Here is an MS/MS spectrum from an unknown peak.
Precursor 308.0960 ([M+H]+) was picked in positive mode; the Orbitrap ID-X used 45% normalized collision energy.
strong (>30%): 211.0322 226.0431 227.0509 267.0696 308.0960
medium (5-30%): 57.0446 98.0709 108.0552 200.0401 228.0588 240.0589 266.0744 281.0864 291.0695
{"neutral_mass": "307.0892", "precursor_ion": "C16H14N5S+", "fragments": "291.0695 C16H11N4S+; 211.0322 C12H7N2S+; 98.0709 C4H8N3+", "neutral_losses": "H3N (ammonia) to 291.0695", "formula": "C16H13N5S", "rdbe": "13", "groups": "aniline nitrogen, benzene ring, thiophene, pyrazole, pyrimidine", "smiles": "Cc1cc(N)n(-c2ncnc3scc(-c4ccccc4)c23)n1"}
